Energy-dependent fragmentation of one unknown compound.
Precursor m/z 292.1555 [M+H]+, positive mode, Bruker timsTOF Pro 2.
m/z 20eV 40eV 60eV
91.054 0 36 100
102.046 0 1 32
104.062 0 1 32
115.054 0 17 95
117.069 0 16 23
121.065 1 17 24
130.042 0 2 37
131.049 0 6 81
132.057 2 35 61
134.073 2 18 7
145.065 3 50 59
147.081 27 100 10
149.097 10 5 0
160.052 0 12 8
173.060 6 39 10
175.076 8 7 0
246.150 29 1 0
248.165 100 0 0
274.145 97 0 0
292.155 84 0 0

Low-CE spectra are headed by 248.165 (C15H22NO2+); high-CE spectra are headed by 91.054 (C7H7+).
1. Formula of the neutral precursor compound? C16H21NO4
2. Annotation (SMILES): c1(C2C(C(=O)O)CC(=O)N2CCCC)ccc(OC)cc1
